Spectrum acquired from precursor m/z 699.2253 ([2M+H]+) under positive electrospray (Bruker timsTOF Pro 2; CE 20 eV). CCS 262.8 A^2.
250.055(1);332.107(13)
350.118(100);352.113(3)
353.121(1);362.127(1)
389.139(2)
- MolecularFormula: C16H19N3O4S
- SMILES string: Cc1cccc(C2CN(S(=O)(=O)c3cnn(C)c3)CC2C(=O)O)c1
